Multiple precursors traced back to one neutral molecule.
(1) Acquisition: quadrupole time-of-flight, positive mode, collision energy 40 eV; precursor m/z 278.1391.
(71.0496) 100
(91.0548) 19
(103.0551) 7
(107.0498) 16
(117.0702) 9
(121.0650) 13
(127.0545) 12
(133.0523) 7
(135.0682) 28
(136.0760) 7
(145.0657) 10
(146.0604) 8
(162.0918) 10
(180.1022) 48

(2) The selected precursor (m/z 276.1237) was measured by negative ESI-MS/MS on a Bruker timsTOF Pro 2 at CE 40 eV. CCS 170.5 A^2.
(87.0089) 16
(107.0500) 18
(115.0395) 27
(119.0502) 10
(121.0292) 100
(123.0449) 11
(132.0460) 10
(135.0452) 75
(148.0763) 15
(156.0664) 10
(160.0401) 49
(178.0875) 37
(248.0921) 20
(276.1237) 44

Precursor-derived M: 277.1318 from 278.1391 as [M+H]+, 277.1310 from 276.1237 as [M-H]-.
Question: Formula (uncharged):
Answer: C15H19NO4
Question: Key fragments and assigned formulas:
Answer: from the [M-H]- precursor, 178.0875 C10H12NO2-; 160.0401 C9H6NO2-; 135.0452 C8H7O2-; 121.0292 C7H5O2-; 115.0395 C5H7O3-
Question: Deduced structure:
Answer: O=C(C1CCCO1)N1CCOC(c2cccc(O)c2)C1
